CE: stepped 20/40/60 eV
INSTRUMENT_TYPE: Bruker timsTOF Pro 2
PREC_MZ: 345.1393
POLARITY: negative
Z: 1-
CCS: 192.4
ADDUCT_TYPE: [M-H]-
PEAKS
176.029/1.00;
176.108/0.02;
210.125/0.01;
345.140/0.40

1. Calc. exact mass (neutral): 346.1463
2. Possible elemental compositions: C17H22N4O2S (+0.7 ppm), C15H29Cl2FO3 (-3.5 ppm), C13H23F4N2O2P (+9.4 ppm); 68 CHNOPSFCl formulas within 10 ppm
3. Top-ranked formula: C17H22N4O2S
4. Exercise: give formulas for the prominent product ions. 176.029 C8H6N3S-
5. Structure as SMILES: CCC(NC(=O)Nc1nc(-c2ccccc2)ns1)C1CCOCC1
